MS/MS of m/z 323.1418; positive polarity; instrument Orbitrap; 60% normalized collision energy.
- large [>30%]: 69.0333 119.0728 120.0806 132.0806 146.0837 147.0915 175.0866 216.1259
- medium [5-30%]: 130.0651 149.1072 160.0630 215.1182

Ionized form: [M+H]+
Mass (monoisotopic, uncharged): 322.1351
Formula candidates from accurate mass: C16H22N2O3S (-1.8 ppm), C11H22F4N2O2S (+2.2 ppm), C14H16F2N6O (-2.6 ppm), C16H20ClFN4 (-4.7 ppm); 22 CHNOPSFCl formulas within 5 ppm
Suggest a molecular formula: C16H22N2O3S
What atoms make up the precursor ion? C16H23N2O3S+
From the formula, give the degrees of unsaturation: 7
Resolved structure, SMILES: CC(C)S(=O)(=O)Nc1ccc2c(c1)CN(C(=O)C1CC1)CC2
